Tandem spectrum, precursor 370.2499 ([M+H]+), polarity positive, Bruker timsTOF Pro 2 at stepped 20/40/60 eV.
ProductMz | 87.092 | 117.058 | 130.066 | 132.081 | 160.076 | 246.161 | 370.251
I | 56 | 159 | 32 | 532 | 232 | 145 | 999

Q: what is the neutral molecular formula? C22H31N3O2
Proposed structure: O=C(CC1CCCCC1)N1CCN(C(=O)C2CCCc3cccnc32)CC1
